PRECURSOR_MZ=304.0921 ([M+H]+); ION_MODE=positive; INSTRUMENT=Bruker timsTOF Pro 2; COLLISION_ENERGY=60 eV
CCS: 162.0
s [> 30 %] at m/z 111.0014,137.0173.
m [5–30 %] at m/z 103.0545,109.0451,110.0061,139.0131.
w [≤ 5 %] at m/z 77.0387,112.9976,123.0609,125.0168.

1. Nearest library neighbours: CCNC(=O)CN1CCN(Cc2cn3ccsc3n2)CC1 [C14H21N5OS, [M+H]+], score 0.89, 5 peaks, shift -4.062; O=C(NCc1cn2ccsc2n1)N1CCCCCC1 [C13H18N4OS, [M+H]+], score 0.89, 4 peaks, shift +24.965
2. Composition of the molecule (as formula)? C15H14FN3OS
3. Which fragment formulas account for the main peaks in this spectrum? 137.0173 C6H5N2S+, 109.0451 C7H6F+, 103.0545 C8H7+
4. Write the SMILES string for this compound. c1ccc(F)c(CCC(=O)NCc2cn3ccsc3n2)c1
5. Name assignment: 3-(2-fluorophenyl)-N-({imidazo[2,1-b][1,3]thiazol-6-yl}methyl)propanamide
